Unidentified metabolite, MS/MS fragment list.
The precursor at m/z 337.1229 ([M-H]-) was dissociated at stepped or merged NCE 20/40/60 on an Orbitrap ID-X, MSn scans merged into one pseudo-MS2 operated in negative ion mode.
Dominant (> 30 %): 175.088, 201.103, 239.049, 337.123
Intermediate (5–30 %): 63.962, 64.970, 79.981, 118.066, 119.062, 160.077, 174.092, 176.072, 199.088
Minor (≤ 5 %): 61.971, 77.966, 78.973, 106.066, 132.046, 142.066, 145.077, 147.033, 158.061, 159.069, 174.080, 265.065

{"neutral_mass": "338.1300", "formula": "C16H22N2O4S", "smiles": "O=C1CCCc2cc(S(=O)(=O)NC3CCC(O)CC3)ccc2N1"}
